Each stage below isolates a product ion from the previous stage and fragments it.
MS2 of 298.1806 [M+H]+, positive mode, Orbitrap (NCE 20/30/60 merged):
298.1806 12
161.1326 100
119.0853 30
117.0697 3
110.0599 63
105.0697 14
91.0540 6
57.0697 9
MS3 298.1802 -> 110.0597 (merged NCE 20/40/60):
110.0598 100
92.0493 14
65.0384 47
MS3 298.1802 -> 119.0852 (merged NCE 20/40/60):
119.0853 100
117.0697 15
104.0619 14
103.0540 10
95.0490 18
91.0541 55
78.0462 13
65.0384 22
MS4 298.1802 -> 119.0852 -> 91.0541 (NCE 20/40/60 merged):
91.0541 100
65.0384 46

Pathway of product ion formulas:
C19H24NO2+ -(C13H16O)-> C6H8NO+
C19H24NO2+ -(C10H13NO2)-> C9H11+ -(C2H4)-> C7H7+
{"formula": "C19H23NO2", "class": "Lipids and lipid-like molecules > Prenol lipids > Monoterpenoids", "name": "ibuprofen piconol", "smiles": "CC(C)Cc1ccc(C(C)C(=O)OCc2ccccn2)cc1"}
